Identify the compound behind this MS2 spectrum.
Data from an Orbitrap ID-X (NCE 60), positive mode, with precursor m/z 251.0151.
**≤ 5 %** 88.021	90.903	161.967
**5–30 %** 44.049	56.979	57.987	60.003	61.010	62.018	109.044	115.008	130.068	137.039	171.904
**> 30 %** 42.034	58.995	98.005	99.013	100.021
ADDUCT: [M+H]+
FORMULA: C7H10N2O4S2
SMILES: Cc1ncc(S(=O)(=O)N(C)CC(=O)O)s1
